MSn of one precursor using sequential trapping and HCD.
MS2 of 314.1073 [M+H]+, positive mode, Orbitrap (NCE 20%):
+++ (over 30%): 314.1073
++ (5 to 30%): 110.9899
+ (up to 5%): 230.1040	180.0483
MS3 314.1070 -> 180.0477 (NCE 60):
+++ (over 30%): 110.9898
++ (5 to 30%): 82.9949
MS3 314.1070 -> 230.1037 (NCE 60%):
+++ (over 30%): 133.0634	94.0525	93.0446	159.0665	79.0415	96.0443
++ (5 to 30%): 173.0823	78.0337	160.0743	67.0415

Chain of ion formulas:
C15H16N5OS+ -(C6H6N4)-> C9H10NOS+
C15H16N5OS+ -(C4H4S)-> C11H12N5O+
- Molecular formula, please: C15H15N5OS
- Name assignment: 1-(THIOPHENE-2-CARBONYL)-4-{[1,2,4]TRIAZOLO[4,3-A]PYRIDIN-3-YL}PIPERAZINE
- Report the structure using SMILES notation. O=C(c1cccs1)N1CCN(c2nnc3ccccn23)CC1
